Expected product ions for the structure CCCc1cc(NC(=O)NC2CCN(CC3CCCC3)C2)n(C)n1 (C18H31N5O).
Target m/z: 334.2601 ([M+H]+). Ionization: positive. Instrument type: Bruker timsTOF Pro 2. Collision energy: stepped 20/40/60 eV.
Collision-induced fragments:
[
1) 70.0651,11.1 [C4H8N+]
2) 83.0858,9.7 [C6H11+]
3) 85.0401,9.5 [C3H5N2O+]
4) 96.0547,2.8 [C4H6N3+]
5) 98.0718,6.1 [C4H8N3+]
6) 111.0780,2.5
7) 113.0713,18.3 [C5H9N2O+]
8) 124.0510,20.0 [C5H6N3O+]
9) 137.0595,3.5 [C6H7N3O+]
10) 140.1184,54.8 [C7H14N3+]
11) 150.1294,2.1 [C10H16N+]
12) 166.0975,62.8 [C8H12N3O+]
13) 169.1696,6.6 [C10H21N2+]
14) 195.1498,100.0 [C11H19N2O+]
15) 334.2631,60.9 [C18H32N5O+]
]
